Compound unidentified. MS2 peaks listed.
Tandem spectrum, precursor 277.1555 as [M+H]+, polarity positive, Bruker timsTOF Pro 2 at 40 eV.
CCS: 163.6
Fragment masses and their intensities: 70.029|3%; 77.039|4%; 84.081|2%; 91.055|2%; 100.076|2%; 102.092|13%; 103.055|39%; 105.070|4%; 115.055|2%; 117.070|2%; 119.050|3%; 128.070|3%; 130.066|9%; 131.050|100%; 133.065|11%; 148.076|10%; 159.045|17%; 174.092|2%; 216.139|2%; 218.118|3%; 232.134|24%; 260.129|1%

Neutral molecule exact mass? 276.1474. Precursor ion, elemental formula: C15H21N2O3+. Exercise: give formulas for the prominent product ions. 232.134 C14H18NO2+, 159.045 C10H7O2+, 131.050 C9H7O+, 103.055 C8H7+, 102.092 C5H12NO+. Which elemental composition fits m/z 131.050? C9H7O+. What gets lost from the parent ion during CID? CH3NO (formamide (or NH3 + CO)) to 232.134. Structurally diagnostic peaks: 77.039 = phenyl. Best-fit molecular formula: C15H20N2O3. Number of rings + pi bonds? 7. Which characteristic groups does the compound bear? amide, benzene ring, morpholine. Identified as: 2-{3-[(2R)-2-methylmorpholin-4-yl]-3-oxopropyl}benzamide. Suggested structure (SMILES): CC1CN(C(=O)CCc2ccccc2C(N)=O)CCO1.
